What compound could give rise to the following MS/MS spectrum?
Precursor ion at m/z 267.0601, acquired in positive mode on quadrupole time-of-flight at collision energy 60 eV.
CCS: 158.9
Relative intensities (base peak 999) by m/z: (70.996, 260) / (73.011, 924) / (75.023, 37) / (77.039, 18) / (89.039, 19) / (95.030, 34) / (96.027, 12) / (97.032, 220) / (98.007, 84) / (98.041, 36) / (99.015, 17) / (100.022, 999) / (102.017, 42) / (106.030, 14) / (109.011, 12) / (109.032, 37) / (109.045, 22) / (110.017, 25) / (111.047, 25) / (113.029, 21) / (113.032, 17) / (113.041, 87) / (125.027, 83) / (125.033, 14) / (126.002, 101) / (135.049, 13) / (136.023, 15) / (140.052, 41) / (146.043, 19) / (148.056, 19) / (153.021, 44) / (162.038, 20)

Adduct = [M+H]+
Neutral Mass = 266.0525
Formula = C12H11FN2O2S
Smiles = COc1cc(NC(=O)c2scnc2C)ccc1F
